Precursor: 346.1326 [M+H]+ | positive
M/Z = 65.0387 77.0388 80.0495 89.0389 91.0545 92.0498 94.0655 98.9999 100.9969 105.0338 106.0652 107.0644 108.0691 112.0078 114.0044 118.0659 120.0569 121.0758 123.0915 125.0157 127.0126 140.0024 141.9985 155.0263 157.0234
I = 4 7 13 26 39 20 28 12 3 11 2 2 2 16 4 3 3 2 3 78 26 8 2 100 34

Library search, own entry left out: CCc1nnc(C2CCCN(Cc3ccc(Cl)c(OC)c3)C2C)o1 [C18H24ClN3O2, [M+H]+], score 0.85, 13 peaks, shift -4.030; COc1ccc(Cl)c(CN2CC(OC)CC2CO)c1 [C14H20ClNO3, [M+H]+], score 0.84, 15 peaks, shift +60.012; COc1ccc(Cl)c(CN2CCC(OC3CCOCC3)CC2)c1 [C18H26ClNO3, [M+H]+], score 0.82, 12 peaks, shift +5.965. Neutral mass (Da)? 345.1244. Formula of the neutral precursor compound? C18H20ClN3O2. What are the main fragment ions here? 155.0263 C8H8ClO+, 125.0157 C7H6Cl+, 112.0078 C6H5Cl+, 94.0655 C6H8N+, 92.0498 C6H6N+, 91.0545 C7H7+, 89.0389 C7H5+, 80.0495 C5H6N+. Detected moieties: lactam; methoxy; secondary amine; benzene ring; pyridine; aryl chloride. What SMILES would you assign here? COc1ccc(Cl)c(CNC2CC(=O)N(C)C2c2cccnc2)c1. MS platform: Bruker timsTOF Pro 2. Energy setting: 60 eV. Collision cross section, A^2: 177.4.
